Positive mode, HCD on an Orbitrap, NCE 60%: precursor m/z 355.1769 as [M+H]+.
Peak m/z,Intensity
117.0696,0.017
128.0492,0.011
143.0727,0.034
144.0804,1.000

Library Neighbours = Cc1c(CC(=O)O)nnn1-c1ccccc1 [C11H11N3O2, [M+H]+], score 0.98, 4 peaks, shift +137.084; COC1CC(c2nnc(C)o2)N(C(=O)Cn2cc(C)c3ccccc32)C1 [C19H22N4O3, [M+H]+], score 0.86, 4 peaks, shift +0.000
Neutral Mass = 354.1692
Formula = C19H22N4O3
Fragments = 144.0804 C10H10N+; 143.0727 C10H9N+
Smiles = CCc1nnc(C2CC(O)CN2C(=O)Cn2cc(C)c3ccccc32)o1
